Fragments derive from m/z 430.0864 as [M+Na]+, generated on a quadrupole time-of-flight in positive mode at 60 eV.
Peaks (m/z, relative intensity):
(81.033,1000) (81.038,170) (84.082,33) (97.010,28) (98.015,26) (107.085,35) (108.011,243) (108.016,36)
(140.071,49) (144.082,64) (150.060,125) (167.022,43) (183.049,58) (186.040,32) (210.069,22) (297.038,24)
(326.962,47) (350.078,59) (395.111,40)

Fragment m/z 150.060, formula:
C5H12NO2S+
To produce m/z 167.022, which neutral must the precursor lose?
C10H17NO3S2
Identify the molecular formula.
C18H21N3O4S2
Substructures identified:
sulfonamide, thioether, benzene ring, furan, pyrimidine
Suggested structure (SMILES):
CN(C)S(=O)(=O)CCCSc1nc2ccccc2c(=O)n1Cc1ccco1
Which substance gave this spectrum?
3-({3-[(furan-2-yl)methyl]-4-oxo-3,4-dihydroquinazolin-2-yl}sulfanyl)-N,N-dimethylpropane-1-sulfonamide
